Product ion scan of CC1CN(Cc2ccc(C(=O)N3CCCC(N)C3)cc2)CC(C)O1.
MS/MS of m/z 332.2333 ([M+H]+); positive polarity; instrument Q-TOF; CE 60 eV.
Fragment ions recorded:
91.0551 (100)
105.0340 (36)
82.0663 (28)
172.1127 (24)
120.0820 (23)
70.0664 (19)
77.0396 (18)
144.0818 (17)
